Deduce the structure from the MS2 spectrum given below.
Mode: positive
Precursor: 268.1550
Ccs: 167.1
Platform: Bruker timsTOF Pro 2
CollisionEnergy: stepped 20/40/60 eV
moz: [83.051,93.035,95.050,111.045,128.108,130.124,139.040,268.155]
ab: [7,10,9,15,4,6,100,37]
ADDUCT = [M+H]+
FRAGMENTS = 139.040 C7H7O3+, 130.124 C7H16NO+, 128.108 C7H14NO+, 111.045 C6H7O2+, 95.050 C6H7O+, 93.035 C6H5O+, 83.051 C5H7O+
FORMULA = C14H21NO4
NAME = 5-{[3-(ethoxymethyl)pyrrolidin-1-yl]methyl}-3-methylfuran-2-carboxylic acid
SMILES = CCOCC1CCN(Cc2cc(C)c(C(=O)O)o2)C1
